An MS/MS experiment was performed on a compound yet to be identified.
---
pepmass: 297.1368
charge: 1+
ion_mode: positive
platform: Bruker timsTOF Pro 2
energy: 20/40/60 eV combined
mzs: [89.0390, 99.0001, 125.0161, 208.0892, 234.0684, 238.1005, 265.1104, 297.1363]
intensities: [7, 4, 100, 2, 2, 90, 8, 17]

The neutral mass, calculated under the [M+H]+ assumption, is 297.1368 - 1.0073 = 296.1295 Da.
Accurate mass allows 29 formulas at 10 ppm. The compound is C15H21ClN2O2 (+1.2 ppm, 6 rings plus double bonds).
Assigned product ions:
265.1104 C14H18ClN2O+, loss of methanol (CH4O)
238.1005 C13H17ClNO+, loss of C2H5NO
125.0161 C7H6Cl+, loss of C8H16N2O2; chlorobenzyl
89.0390 C7H5+, loss of C8H17ClN2O2
Substructure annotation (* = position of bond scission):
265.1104 *CC1(C(=O)NC)CCCN1Cc1ccccc1Cl
238.1005 *C1(COC)CCCN1Cc1ccccc1Cl
125.0161 *Cc1ccccc1Cl
89.0390 *Cc1ccccc1*
Structure: CNC(=O)C1(COC)CCCN1Cc1ccccc1Cl (C15H21ClN2O2).
